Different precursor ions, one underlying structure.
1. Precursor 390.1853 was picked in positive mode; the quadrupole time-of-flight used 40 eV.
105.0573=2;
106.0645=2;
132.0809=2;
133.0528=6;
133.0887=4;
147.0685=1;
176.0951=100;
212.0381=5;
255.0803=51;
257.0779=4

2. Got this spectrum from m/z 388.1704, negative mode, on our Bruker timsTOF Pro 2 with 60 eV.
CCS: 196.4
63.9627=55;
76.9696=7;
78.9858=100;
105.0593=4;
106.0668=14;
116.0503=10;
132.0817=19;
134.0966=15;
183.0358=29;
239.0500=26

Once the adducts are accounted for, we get 389.1780 from 390.1853 as [M+H]+, 389.1777 from 388.1704 as [M-H]-.
{"formula": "C20H27N3O3S", "fragments": "from the [M-H]- precursor, 183.0358 C8H9NO2S-, 134.0966 C9H12N-, 132.0817 C9H10N-, 78.9858 CH3O2S-, 63.9627 O2S-", "smiles": "CCN(CCNC(=O)c1ccc(C)c(NS(C)(=O)=O)c1)c1ccccc1C"}
